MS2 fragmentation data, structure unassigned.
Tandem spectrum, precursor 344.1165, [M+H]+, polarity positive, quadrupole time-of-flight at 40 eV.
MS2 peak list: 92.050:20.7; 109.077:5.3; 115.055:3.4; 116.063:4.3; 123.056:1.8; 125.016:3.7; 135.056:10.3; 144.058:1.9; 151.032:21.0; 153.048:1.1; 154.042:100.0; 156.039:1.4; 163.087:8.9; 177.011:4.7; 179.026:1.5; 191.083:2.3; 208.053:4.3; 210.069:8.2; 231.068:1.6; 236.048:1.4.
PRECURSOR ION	C18H19ClN3O2+
DIAGNOSTIC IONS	125.016 = chlorobenzyl
FORMULA	C18H18ClN3O2
GROUPS	amide, lactam, benzene ring, pyridine, aryl chloride
SMILES	N(Cc1cccnc1)C(=O)C1CC(=O)N(C)C1c1cccc(Cl)c1
